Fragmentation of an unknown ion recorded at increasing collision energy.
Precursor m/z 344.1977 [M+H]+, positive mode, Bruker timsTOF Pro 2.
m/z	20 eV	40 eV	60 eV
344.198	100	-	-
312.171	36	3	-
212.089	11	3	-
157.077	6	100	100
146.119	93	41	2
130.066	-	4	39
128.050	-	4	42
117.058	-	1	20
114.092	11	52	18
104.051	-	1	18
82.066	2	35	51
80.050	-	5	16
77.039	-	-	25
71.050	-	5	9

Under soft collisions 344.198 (C19H26N3O3+) leads; under hard collisions 157.077 (C10H9N2+) leads.
{"formula": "C19H25N3O3", "name": "1-[(2S,4R)-4-methoxy-2-(methoxymethyl)pyrrolidin-1-yl]-3-(1-phenyl-1H-pyrazol-4-yl)propan-1-one", "smiles": "COCC1CC(OC)CN1C(=O)CCc1cnn(-c2ccccc2)c1"}
